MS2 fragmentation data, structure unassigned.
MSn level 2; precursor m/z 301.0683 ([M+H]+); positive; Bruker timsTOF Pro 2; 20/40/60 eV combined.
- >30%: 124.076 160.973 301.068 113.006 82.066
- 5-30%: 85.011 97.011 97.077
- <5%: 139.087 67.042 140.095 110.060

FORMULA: C12H16N2O3S2
SMILES: n1oc(C)c(CCNS(=O)(=O)c2ccc(C)s2)c1C
NAME: N-[2-(3,5-dimethyl-1,2-oxazol-4-yl)ethyl]-5-methylthiophene-2-sulfonamide
